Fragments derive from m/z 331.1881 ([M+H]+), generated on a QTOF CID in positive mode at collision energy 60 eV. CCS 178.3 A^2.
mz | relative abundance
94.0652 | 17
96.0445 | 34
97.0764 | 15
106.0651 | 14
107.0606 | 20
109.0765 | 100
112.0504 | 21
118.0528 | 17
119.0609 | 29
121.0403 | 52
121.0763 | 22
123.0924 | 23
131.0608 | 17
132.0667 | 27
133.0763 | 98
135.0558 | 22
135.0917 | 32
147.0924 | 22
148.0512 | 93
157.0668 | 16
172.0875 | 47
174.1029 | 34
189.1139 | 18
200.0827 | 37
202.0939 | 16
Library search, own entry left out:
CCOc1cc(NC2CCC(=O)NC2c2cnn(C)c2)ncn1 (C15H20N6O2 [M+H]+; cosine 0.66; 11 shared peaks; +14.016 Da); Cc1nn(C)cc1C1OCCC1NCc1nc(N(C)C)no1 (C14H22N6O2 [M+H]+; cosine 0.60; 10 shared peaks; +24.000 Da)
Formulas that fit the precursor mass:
C16H22N6O2 (+1.2 ppm), C15H26F4O3 (-3.0 ppm), C14H27N4O3P (-3.8 ppm), C11H23ClN10 (+3.8 ppm), C24H23F (+7.4 ppm); 36 CHNOPSFCl formulas within 10 ppm
Molecular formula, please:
C16H22N6O2
Exercise: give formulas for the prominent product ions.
148.0512 C7H6N3O+, 133.0763 C8H9N2+, 109.0765 C6H9N2+
Write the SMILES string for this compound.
C(C)Oc1cc(NC2CC(=O)N(C)C2c2cnn(C)c2C)ncn1
Common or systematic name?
(4R,5S)-5-(1,5-dimethyl-1H-pyrazol-4-yl)-4-[(6-ethoxypyrimidin-4-yl)amino]-1-methylpyrrolidin-2-one
